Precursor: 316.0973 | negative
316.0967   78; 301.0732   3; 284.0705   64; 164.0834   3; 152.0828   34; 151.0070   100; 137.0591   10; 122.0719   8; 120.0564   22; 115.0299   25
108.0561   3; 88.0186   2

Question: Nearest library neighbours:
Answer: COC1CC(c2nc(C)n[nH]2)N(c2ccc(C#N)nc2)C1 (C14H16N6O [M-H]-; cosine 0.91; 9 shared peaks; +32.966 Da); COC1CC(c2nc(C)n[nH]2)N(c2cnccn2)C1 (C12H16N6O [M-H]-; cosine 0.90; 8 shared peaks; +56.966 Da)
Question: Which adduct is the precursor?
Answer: [M-H]-
Question: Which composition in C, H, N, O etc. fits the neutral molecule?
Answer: C15H16ClN5O
Question: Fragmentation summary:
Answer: 284.0705 C14H11ClN5-; 152.0828 C7H10N3O-; 151.0070 C7H4ClN2-; 120.0564 C6H6N3-; 115.0299 C7H3N2-
Question: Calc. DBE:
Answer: 10
Question: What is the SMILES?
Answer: COC1CC(c2nc(C)n[nH]2)N(c2ccc(C#N)c(Cl)c2)C1
Question: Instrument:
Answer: Bruker timsTOF Pro 2
Question: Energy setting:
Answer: 20/40/60 eV combined
Question: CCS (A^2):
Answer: 196.1
